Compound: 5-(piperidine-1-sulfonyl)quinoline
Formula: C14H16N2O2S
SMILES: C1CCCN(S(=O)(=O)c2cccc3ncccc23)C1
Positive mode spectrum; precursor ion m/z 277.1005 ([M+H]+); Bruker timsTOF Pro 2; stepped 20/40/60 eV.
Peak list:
strong: 129.0582 [C9H7N+] 277.1009 [C14H17N2O2S+] | medium: 84.0811 [C5H10N+] 102.0470 128.0501 [C9H6N+] 146.0610 194.0275 [C9H8NO2S+] | weak: 77.0388 [C6H5+]
CCS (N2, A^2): 162.1
